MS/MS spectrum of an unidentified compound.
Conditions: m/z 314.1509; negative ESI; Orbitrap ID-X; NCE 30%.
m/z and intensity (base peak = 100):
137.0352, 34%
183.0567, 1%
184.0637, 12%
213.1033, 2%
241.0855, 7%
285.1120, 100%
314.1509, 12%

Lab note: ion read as [M-H]-, so M = 314.1509 + 1.0073 = 315.1582 Da.
Entry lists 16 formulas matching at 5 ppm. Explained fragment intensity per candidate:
C17H21N3O3 -0.4 ppm, 100%
C12H22ClN7O +2.3 ppm, 91%
C11H22N7O2P +2.9 ppm, 99%
Scoring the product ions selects C17H21N3O3 (mass error -0.4 ppm, RDBE 9).
Peak-by-peak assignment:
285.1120 C15H15N3O3-, loss of C2H5
184.0637 C11H8N2O-, loss of C6H12NO2
Substructures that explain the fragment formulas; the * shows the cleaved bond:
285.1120 *Oc1ccc(Nc2ncccc2C(=O)NCC(C)O)cc1
184.0637 *Oc1ccc(Nc2ncccc2*)cc1
The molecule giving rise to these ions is CCOc1ccc(Nc2ncccc2C(=O)NCC(C)O)cc1 (C17H21N3O3).
